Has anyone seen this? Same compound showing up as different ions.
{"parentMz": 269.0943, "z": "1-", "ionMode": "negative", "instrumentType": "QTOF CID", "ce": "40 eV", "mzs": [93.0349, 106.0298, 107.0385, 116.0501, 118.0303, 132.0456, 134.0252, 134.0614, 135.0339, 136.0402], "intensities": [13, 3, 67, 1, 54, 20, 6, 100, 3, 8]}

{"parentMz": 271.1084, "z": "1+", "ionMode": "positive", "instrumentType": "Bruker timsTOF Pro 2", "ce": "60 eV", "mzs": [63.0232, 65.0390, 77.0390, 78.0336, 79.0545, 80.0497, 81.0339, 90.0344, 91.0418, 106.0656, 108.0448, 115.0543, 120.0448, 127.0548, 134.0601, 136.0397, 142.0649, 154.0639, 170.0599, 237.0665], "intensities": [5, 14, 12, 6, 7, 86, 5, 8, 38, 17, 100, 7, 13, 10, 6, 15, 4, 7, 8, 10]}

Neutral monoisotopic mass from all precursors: 270.1016 from 269.0943 as [M-H]-; 270.1011 from 271.1084 as [M+H]+.
1. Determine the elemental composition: C15H14N2O3
2. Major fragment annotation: from the [M-H]- precursor, 134.0614 C8H8NO-, 132.0456 C8H6NO-, 118.0303 C7H4NO-, 107.0385 C6H5NO-, 93.0349 C6H5O-
3. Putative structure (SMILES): c1cccc2c1N(C(=O)c1c[nH]c(=O)cc1C)CCO2
4. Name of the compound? 5-(3,4-dihydro-2H-1,4-benzoxazine-4-carbonyl)-4-methyl-1,2-dihydropyridin-2-one
